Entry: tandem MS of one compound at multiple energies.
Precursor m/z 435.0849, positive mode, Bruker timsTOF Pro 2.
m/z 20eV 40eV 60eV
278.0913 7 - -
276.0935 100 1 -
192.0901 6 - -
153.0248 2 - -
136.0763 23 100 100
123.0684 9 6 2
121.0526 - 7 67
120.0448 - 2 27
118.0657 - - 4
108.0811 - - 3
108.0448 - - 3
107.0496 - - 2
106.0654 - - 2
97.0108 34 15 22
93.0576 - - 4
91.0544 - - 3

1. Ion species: [M+H]+
2. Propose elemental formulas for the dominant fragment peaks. 121.0526 C7H7NO+, 120.0448 C7H6NO+, 97.0108 C5H5S+
3. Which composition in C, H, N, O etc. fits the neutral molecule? C20H19FN2O4S2
4. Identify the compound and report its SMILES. COc1ccccc1N(CC(=O)NCc1cccs1)S(=O)(=O)c1ccc(F)cc1
5. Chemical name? 2-[N-(2-methoxyphenyl)-4-fluorobenzenesulfonamido]-N-[(thiophen-2-yl)methyl]acetamide
